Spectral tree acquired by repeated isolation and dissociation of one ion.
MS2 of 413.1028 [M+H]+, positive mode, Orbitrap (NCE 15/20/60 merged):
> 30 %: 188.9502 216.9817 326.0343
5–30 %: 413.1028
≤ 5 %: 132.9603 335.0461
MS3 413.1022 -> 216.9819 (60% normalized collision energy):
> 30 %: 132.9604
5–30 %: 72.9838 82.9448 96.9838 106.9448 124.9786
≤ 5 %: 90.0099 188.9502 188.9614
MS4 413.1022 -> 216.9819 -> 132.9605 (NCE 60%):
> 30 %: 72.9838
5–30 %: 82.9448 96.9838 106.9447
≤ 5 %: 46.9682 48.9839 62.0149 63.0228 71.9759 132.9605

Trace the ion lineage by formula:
C19H23Cl2N2O4+ -(C10H16N2O2)-> C9H7Cl2O2+ -(C4H4O2)-> C5H3Cl2+
What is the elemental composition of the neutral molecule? C19H22Cl2N2O4. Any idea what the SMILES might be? CCOc1c(Cl)cc(C(=O)NCC(c2ccco2)N2CCOCC2)cc1Cl.
